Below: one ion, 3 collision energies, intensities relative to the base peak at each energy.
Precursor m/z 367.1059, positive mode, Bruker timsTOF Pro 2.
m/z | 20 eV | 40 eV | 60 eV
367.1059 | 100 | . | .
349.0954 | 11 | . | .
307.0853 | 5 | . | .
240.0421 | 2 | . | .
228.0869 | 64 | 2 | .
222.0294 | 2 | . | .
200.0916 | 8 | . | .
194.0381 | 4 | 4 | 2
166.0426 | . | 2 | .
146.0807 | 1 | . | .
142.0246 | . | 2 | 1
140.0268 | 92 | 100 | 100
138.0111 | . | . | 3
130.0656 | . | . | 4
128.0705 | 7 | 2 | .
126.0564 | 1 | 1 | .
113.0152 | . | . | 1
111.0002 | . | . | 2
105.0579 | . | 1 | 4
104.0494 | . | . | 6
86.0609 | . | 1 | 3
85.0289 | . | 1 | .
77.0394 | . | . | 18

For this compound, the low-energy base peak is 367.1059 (C17H20ClN2O5+) and the high-energy base peak is 140.0268 (C7H7ClN+).
{"adduct": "[M+H]+", "fragments": "349.0954 C17H18ClN2O4+; 228.0869 C10H14NO5+; 140.0268 C7H7ClN+; 77.0394 C6H5+", "formula": "C17H19ClN2O5", "smiles": "O=C(O)CC1CN(C(=O)C2CC(=O)N(c3ccccc3Cl)C2)CCO1"}
